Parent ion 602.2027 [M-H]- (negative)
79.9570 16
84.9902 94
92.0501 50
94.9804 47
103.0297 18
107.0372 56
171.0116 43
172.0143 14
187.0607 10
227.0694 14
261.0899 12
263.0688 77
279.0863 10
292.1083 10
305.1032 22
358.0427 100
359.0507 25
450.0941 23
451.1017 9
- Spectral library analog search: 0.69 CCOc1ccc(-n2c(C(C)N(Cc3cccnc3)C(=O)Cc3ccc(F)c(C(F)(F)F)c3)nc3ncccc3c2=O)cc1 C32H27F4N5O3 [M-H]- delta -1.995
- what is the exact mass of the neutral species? 603.2093
- Empirical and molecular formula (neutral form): C32H28F3N5O4
- Can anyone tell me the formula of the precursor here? C32H27F3N5O4-
- Which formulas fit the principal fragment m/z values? 305.1032 C17H13N4O2-, 292.1083 C17H14N3O2-, 103.0297 C6H3N2-, 92.0501 C6H6N-, 84.9902 CF3O-
- From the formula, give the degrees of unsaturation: 20
- Write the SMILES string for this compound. CCOc1ccc(-n2c(C(C)N(Cc3cccnc3)C(=O)Cc3ccc(OC(F)(F)F)cc3)nc3ncccc3c2=O)cc1
- Instrument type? Orbitrap ID-X
- CE: NCE 60%
